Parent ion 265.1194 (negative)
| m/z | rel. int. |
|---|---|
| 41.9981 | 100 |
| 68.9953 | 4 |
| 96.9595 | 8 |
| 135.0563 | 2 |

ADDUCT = [M-H]-
CANDIDATE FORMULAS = C13H18N2O4 (+0.1 ppm), C10H19FN2O5 (-4.2 ppm), C14H14N6 (-5.0 ppm); 7 CHNOPSFCl formulas within 5 ppm
FORMULA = C13H18N2O4
DIAGNOSTIC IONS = 41.9981 = cyanate
SMILES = COCC(C)(CC(=O)O)NC(=O)c1cccc(C)n1
INSTRUMENT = Orbitrap ID-X
COLLISION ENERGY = 60% (normalized)
